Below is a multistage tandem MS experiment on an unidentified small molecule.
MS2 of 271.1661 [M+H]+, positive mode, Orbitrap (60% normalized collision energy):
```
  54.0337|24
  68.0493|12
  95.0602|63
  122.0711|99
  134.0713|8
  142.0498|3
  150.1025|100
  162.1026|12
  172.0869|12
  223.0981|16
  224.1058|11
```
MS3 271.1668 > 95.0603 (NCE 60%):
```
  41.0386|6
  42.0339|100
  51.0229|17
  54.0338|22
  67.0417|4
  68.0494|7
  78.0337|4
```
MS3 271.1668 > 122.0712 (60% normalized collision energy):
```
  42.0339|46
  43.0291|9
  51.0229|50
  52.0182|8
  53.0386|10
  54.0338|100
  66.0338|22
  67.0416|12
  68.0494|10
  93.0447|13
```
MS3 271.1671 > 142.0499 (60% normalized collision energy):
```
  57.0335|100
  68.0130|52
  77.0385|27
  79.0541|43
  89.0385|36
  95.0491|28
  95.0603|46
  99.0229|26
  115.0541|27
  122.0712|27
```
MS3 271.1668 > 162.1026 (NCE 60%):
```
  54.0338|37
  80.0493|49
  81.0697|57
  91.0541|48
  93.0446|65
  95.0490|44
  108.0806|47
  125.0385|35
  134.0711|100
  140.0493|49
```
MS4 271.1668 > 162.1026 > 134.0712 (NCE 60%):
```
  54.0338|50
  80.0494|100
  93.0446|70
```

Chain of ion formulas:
C14H19N6+ -(C9H12N4)-> C5H7N2+
C14H19N6+ -(C8H11N3)-> C6H8N3+
C14H19N6+ -(C5H7N3)-> C9H12N3+ -(C2H4)-> C7H8N3+
Q: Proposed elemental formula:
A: C14H18N6
Q: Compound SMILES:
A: c12c(ncnc1N1Cc3c(N)nn(C)c3C1)CCCC2
